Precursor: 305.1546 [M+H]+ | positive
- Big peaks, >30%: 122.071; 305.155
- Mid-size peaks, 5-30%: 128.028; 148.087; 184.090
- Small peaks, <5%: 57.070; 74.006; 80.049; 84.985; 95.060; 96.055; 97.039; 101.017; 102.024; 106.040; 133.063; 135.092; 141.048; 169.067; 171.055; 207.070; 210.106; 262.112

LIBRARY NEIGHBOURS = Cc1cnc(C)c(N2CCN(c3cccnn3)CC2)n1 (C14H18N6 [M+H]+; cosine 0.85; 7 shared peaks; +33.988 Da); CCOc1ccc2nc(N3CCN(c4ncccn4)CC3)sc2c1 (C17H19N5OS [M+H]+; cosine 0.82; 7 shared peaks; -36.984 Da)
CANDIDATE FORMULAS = C16H23F3S (+0.2 ppm), C14H20N6S (+1.0 ppm), C21H20O2 (+3.3 ppm); 15 CHNOPSFCl formulas within 5 ppm
FORMULA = C14H20N6S
PRECURSOR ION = C14H21N6S+
GROUPS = piperazine, pyrimidine
NAME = 2-[4-(5-tert-butyl-1,3,4-thiadiazol-2-yl)piperazin-1-yl]pyrimidine
SMILES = CC(C)(C)c1nnc(N2CCN(c3ncccn3)CC2)s1
INSTRUMENT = Orbitrap ID-X
COLLISION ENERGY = stepped or merged NCE 20/45/60
